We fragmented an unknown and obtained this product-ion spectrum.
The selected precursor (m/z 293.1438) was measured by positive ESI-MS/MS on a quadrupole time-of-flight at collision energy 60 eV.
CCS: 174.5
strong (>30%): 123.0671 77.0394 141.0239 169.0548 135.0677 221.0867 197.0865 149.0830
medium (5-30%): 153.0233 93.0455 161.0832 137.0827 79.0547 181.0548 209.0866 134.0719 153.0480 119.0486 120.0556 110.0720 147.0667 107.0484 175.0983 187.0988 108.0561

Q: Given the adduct [M+H]+, what is the neutral mass? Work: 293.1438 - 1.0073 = 292.1365 Da.
Of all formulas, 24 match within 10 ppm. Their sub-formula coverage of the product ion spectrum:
C14H20N4OS +2.5 ppm, 100%
C12H22FN2O3P +4.5 ppm, 94%
C16H21ClN2O +7.8 ppm, 92%
Formula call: C14H20N4OS | +2.5 ppm | RDBE 7
Assign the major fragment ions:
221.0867 C10H13N4S+, loss of C4H8O
169.0548 C6H9N4S+, loss of C8H12O
135.0677 C6H7N4+, loss of C8H14OS
123.0671 C5H7N4+, loss of C9H14OS
77.0394 C6H5+, loss of C8H16N4OS
Pieces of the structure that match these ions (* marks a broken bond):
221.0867 *CN(C*)c1cc(N2CCSCC2)ncn1
Result: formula C14H20N4OS, SMILES OCC1C2CN(c3cc(N4CCSCC4)ncn3)CC12
